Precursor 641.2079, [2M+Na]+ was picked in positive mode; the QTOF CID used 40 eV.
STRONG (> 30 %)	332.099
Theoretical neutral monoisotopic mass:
309.1089
MolecularFormula:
C15H14F3N3O
